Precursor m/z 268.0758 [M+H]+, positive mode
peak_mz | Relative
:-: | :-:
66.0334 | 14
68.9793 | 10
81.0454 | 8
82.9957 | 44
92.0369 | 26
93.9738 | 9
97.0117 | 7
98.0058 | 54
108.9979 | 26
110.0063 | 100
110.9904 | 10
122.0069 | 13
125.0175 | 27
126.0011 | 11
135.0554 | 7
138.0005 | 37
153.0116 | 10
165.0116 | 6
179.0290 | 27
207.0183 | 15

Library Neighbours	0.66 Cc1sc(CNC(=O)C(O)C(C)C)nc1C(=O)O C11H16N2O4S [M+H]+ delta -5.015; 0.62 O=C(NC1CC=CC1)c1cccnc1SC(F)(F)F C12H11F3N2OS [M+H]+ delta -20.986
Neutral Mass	267.0678
Formula	C11H13N3O3S
Groups	amide; thiophene; pyrimidine
Smiles	n1(C)cnc2sc(C(=O)NOCC)c(C)c2c1=O
Instrument	Bruker timsTOF Pro 2
Collision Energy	60 eV
Ccs	156.6
